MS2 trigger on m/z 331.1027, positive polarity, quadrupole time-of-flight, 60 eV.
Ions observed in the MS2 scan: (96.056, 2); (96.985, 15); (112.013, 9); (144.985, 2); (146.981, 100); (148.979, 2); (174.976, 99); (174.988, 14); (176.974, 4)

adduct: [M+H]+
formula: C15H17ClF2N2O2
smiles: NC(=O)CC1CCCN(C(=O)c2cc(F)c(Cl)cc2F)CC1
